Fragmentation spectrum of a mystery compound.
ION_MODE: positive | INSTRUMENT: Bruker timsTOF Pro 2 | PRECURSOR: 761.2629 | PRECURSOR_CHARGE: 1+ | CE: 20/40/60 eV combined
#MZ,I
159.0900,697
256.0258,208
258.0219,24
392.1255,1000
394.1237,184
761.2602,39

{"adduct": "[2M+Na]+", "formula": "C19H20ClN5O", "smiles": "Cc1cn(-c2ccccc2Cl)nc1NC(=O)N(C)C(C)c1ccccn1"}
